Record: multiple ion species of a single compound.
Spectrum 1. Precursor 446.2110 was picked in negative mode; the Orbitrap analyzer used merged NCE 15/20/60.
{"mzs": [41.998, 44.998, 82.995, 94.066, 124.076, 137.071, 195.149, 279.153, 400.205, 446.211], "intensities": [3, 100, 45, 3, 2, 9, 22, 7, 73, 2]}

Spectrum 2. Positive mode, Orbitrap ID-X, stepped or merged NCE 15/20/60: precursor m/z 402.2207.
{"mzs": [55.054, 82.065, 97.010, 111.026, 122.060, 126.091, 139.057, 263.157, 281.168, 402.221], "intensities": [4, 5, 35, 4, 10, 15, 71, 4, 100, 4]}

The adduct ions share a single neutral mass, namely 401.2128 from 446.2110 as [M+HCOO]-, 401.2134 from 402.2207 as [M+H]+.
1. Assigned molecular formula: C22H31N3O2S
2. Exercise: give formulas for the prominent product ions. from the [M+H]+ precursor, 281.168 C15H25N2OS+, 139.057 C8H11S+, 126.091 C7H12NO+, 122.060 C7H8NO+, 97.010 C5H5S+
3. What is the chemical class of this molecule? Piperidines / N-acylpiperidines
4. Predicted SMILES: Cc1cc(C)c(C(=O)N2CCC(CC(=O)NC(c3cccs3)C(C)C)CC2)[nH]1
5. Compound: 2-[1-(3,5-DIMETHYL-1H-PYRROLE-2-CARBONYL)PIPERIDIN-4-YL]-N-[2-METHYL-1-(THIOPHEN-2-YL)PROPYL]ACETAMIDE
